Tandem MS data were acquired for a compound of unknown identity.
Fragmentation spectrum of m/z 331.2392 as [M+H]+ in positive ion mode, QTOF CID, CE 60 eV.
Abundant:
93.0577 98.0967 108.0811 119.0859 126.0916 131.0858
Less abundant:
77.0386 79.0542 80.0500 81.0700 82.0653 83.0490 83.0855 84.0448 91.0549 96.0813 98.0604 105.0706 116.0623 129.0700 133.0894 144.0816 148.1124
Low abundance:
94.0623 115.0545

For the [M+H]+ case the neutral comes to 331.2392 - 1.0073 = 330.2319 Da.
13 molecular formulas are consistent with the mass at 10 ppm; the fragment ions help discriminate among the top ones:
C20H30N2O2 +3.6 ppm, 99%
C15H28F2N6 -7.4 ppm, 74%
C13H27FN8O +8.3 ppm, 90%
The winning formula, C20H30N2O2, shows a +3.6 ppm deviation and RDBE 7.
Going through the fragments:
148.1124 C10H14N+, loss of C10H17NO2
133.0894 C9H11N+, loss of C11H20NO2
131.0858 C10H11+, loss of C10H20N2O2
126.0916 C7H12NO+, loss of C13H19NO
119.0859 C9H11+, loss of C11H20N2O2
108.0811 C7H10N+, loss of C13H21NO2
98.0967 C6H12N+, loss of C14H19NO2
93.0577 C6H7N+, loss of C14H24NO2
91.0549 C7H7+, loss of C13H24N2O2; benzyl/tropylium
Assign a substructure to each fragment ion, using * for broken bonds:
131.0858 *CC(*)c1cc(C)ccc1C
126.0916 *C(=O)C1CCNC(C)C1
119.0859 *C(*)c1cc(C)ccc1C
98.0967 *C1CCNC(C)C1
So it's Cc1ccc(C)c(C2CN(C(=O)C3CCNC(C)C3)C(C)CO2)c1, which fits C20H30N2O2.
